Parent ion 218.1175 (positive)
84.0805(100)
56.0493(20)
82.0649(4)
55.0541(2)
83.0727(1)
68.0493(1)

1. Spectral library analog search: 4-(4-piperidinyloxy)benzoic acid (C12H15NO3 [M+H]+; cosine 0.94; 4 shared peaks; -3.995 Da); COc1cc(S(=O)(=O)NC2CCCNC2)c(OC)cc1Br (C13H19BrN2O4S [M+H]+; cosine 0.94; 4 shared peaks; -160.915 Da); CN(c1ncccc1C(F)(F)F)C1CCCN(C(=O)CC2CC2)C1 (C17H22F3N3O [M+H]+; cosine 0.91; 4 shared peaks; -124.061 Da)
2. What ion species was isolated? [M+H]+
3. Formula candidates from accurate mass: C13H15NO2 (-0.3 ppm), C6H15N7S (-3.4 ppm), C8H16ClN5 (+3.7 ppm)
4. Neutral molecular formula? C13H15NO2
5. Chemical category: Indolizidines
6. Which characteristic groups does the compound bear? lactone; tertiary amine; piperidine; pyrrolidine
7. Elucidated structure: O=C1C=C2C=CC3CC2(O1)C1CCCCN31
8. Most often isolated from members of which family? Phyllanthaceae
9. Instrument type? Orbitrap ID-X
10. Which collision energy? NCE 60
